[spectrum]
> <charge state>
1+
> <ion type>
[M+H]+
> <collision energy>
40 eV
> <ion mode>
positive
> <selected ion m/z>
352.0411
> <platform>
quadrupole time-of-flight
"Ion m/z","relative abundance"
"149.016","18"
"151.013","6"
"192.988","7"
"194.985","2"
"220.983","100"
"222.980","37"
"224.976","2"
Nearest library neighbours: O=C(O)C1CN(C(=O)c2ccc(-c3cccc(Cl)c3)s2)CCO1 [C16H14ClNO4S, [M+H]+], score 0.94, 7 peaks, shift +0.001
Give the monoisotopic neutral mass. 351.0332
Candidate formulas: C16H14ClNO4S (+1.8 ppm), C8H10ClF4N5O4 (-5.5 ppm), C10H14F4NO4PS (+6.0 ppm); 118 CHNOPSFCl formulas within 10 ppm
Based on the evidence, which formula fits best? C16H14ClNO4S
What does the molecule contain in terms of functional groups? carboxylic acid; amide; benzene ring; morpholine; thiophene; aryl chloride
Structure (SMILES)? O=C(O)C1CN(C(=O)c2ccc(-c3ccc(Cl)cc3)s2)CCO1
